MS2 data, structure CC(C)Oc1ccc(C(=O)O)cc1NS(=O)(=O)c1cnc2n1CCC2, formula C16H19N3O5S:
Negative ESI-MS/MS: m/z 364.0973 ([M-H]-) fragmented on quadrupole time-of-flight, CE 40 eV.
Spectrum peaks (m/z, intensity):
strong (>30%): 106.029 [C6H4NO-] 108.044 [C6H6NO-] 134.060 [C8H8NO-] 150.019 [C7H4NO3-] 170.015 171.023 [C6H7N2O2S-] 178.050 [C9H8NO3-] 185.059
medium (5-30%): 106.053 107.061 [C6H7N2-] 122.024 [C6H4NO2-] 122.048 144.000 [C4H4N2O2S-] 149.084 150.092 [C9H12NO-] 213.091 257.079 277.051 294.093 [C13H16N3O3S-] 321.040
